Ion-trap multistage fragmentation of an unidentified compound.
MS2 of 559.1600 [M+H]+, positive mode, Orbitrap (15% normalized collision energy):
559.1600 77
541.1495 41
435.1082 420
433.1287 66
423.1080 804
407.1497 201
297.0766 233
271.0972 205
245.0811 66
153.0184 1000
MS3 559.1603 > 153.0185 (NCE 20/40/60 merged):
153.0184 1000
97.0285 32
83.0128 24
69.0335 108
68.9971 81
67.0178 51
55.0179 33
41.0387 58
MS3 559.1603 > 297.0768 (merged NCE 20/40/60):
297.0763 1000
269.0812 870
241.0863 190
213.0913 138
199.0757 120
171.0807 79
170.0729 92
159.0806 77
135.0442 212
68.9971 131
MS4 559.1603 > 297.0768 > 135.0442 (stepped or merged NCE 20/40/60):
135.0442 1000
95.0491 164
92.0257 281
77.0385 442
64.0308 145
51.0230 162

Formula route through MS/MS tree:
C31H27O10+ -(C24H22O6)-> C7H5O4+
C31H27O10+ -(C14H14O5)-> C17H13O5+ -(C9H6O3)-> C8H7O2+
{"formula": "C31H26O10", "smiles": "COc1ccc(C2Oc3cc(O)cc(O)c3C(=O)C2c2c(O)cc3c(c2O)CC(O)C(c2ccc(O)cc2)O3)cc1"}
